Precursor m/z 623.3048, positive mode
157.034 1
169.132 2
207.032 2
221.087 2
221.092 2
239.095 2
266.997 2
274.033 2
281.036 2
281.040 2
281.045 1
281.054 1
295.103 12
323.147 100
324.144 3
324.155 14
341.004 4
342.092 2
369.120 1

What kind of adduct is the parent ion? [2M+Na]+
Formula: C16H20N4O2
Name: N-{[2-(dimethylamino)pyrimidin-5-yl]methyl}-2-(2-hydroxyphenyl)-N-methylacetamide
Structural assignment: CN(Cc1cnc(N(C)C)nc1)C(=O)Cc1ccccc1O
MS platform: Bruker timsTOF Pro 2
Collision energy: stepped 20/40/60 eV
Collision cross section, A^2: 235.7
